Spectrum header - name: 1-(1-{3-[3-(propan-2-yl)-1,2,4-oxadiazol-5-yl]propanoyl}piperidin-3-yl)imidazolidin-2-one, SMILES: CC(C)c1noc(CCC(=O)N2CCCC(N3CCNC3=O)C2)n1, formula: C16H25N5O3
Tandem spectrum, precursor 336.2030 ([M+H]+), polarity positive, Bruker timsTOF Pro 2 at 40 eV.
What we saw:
faint (<5%): 72.0443 [C3H6NO+],87.0571 [C3H7N2O+],99.0544 [C4H7N2O+],112.0390,138.0867,138.0913 [C8H12NO+],152.1158,166.0871 [C9H12NO2+],252.1301
moderate (5-30%): 67.0538 [C5H7+],100.0391,153.1024 [C8H13N2O+],167.0798 [C8H11N2O2+]
intense (>30%): 84.0807 [C5H10N+],125.0350 [C5H5N2O2+],170.1290 [C8H16N3O+]
